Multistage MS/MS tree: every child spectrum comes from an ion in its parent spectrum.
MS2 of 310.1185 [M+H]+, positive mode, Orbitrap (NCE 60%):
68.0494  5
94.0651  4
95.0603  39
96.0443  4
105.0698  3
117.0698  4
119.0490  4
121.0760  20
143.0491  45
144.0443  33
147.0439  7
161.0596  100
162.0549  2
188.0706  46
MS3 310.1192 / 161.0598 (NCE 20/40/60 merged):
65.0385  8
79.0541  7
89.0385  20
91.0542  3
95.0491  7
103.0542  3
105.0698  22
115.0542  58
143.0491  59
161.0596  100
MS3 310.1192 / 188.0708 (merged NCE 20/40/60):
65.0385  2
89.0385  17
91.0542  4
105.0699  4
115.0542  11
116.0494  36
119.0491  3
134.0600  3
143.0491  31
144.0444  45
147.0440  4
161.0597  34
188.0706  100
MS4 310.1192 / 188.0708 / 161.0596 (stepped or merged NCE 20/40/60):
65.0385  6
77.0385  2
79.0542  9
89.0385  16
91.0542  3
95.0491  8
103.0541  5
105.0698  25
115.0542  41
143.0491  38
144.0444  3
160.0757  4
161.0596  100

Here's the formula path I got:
C17H16N3O3+, minus C6H6N2O gives C11H10NO2+, minus CHN gives C10H9O2+
Q: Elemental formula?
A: C17H15N3O3
Q: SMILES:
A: Cc1ccc2c(c1)C(=O)N(C(C)C(=O)Nc1cccnc1)C2=O
